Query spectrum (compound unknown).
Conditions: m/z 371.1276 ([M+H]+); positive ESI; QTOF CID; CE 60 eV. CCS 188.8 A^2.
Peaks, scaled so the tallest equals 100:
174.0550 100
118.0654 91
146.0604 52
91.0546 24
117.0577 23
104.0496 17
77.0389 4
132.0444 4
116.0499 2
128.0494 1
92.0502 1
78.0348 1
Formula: C19H19ClN4O2
Smiles: O=C1CCc2cc(C(=O)N3CCN(c4ccc(Cl)cn4)CC3)ccc2N1
